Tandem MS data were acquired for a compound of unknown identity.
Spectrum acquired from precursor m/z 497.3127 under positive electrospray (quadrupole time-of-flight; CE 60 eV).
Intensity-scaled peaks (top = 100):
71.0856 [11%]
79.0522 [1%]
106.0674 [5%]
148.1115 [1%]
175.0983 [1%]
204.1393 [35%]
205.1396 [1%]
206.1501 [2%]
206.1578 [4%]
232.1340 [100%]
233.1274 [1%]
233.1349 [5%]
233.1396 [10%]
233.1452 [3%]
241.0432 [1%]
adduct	[2M+H]+
formula	C14H20N2O2
groups	amide, benzene ring
smiles	CCC(C)(C)C(=O)Nc1ccc(C)c(C(N)=O)c1
